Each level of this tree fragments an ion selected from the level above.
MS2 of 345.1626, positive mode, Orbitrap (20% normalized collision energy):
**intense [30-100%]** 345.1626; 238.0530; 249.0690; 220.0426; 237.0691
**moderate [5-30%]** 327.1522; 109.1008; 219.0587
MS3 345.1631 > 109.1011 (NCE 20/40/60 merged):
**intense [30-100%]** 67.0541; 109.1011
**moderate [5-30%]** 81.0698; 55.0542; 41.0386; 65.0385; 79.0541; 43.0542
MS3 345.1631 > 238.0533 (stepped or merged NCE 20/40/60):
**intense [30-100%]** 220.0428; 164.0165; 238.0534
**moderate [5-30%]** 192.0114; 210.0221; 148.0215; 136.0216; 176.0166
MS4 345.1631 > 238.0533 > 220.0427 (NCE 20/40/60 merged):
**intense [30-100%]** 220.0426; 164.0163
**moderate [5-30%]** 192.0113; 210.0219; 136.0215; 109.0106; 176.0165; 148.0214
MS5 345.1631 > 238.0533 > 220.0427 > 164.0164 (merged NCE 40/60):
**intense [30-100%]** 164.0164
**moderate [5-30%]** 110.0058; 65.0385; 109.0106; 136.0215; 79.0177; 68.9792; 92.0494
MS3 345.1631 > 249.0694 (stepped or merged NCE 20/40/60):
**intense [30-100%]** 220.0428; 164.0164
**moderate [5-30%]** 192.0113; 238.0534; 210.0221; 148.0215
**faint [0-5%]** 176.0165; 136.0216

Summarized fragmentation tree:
C19H25N2O2S+ -(C11H12N2O2S)-> C8H13+
C19H25N2O2S+ -(C7H12)-> C12H13N2O2S+
{"adduct": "[M+H]+", "formula": "C19H24N2O2S", "smiles": "CCn1ccc2sc(C)c(C(=O)NCCC3=CCCCC3)c2c1=O", "name": "N-[2-(CYCLOHEX-1-EN-1-YL)ETHYL]-5-ETHYL-2-METHYL-4-OXO-4H,5H-THIENO[3,2-C]PYRIDINE-3-CARBOXAMIDE"}
